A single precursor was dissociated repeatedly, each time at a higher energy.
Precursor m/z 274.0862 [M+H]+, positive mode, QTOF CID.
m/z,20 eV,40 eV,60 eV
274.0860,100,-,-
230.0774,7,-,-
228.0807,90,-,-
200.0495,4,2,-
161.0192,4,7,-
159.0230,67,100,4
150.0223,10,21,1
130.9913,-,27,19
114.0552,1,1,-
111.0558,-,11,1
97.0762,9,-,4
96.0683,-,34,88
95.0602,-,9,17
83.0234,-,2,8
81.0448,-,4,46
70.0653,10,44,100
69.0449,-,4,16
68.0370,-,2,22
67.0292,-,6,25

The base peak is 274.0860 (C10H16N3O4S+) when the collision energy is low and 70.0653 (C4H8N+) when it is high.
List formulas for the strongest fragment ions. 228.0807 C9H14N3O2S+; 159.0230 C5H7N2O2S+; 150.0223 C4H8NO3S+; 130.9913 C3H3N2O2S+; 96.0683 C5H8N2+; 95.0602 C5H7N2+; 81.0448 C4H5N2+; 70.0653 C4H8N+
What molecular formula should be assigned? C10H15N3O4S
Suggested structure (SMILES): CCn1cc(S(=O)(=O)N2CCCC2C(=O)O)cn1
